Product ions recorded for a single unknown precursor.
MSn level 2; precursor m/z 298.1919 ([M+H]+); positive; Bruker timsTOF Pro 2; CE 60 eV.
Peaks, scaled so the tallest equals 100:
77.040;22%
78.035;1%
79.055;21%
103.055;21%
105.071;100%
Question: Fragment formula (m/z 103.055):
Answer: C8H7+
Question: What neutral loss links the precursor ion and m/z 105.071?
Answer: C10H15N3O
Question: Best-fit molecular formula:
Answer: C18H23N3O
Question: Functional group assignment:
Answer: amide; tertiary amine; benzene ring; pyridine
Question: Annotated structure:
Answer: CN(CCc1ccccc1)CC(=O)NCCc1ccccn1
